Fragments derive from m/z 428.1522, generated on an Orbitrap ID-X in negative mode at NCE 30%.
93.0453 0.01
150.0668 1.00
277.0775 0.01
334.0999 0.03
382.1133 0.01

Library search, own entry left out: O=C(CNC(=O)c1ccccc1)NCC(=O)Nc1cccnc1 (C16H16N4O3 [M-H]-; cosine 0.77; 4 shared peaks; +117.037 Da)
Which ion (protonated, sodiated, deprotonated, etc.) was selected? [M-H]-
Which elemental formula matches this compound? C24H20FN5O2
Identity: 2-[3-(4-fluorophenyl)-1-phenyl-1H-pyrazol-4-yl]-N-{[(pyridin-3-yl)carbamoyl]methyl}acetamide
Identify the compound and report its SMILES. O=C(Cc1cn(-c2ccccc2)nc1-c1ccc(F)cc1)NCC(=O)Nc1cccnc1
